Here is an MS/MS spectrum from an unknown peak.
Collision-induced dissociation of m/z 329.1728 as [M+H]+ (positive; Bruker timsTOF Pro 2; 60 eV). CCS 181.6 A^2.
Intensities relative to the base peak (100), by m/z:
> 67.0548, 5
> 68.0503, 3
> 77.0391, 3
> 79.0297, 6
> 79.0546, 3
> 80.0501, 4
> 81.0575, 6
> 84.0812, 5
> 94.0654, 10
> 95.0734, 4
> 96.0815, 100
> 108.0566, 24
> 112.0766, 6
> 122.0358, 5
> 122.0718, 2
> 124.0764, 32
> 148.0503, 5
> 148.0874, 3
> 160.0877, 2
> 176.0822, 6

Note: [M+H]+ assumed; M = 329.1728 - 1.0073 = 328.1655 Da.
46 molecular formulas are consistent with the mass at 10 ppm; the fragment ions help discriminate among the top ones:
C13H21FN6O3 -1.2 ppm, 100%
C16H20N6O2 +2.3 ppm, 100%
C14H25N4O3P -2.8 ppm, 100%
C15H24N2O6 +6.4 ppm, 100%
C16H20N6O2 and C15H24N2O6 explain the fragments about equally well. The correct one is C16H20N6O2 (+2.3 ppm, RDBE 10).
Main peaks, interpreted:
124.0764 C7H10NO+, loss of C9H11N5O
108.0566 C5H6N3+, loss of C11H15N3O2
96.0815 C6H10N+, loss of C10H11N5O2
94.0654 C6H8N+, loss of C10H13N5O2
79.0297 C4H3N2+, loss of C12H18N4O2
The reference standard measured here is 1-[(3-cyclopropyl-1,2,4-oxadiazol-5-yl)methyl]-N-(pyrimidin-2-yl)piperidine-4-carboxamide, C16H20N6O2, O=C(Nc1ncccn1)C1CCN(Cc2nc(C3CC3)no2)CC1.
